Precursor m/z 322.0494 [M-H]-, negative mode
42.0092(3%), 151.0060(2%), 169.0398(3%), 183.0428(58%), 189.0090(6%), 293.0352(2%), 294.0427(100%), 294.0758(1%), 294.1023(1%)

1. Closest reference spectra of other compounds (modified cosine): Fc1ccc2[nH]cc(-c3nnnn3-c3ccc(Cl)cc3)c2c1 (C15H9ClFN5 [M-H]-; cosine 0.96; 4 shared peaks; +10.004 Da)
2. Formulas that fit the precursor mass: C10H11F2N3O7 (+0.5 ppm), C7H16Cl2FN5O4 (+1.0 ppm), C16H10ClN5O (-2.2 ppm), C10H15Cl2F4N3 (-3.8 ppm); 40 CHNOPSFCl formulas within 5 ppm
3. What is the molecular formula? C16H10ClN5O
4. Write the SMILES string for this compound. c1(C(=O)C(C#N)c2nnnn2-c2ccc(Cl)cc2)ccccc1
5. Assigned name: 2-[1-(4-chlorophenyl)-1H-tetraazol-5-yl]-3-oxo-3-phenylpropanenitrile
6. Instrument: Orbitrap ID-X
7. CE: 30% (normalized)
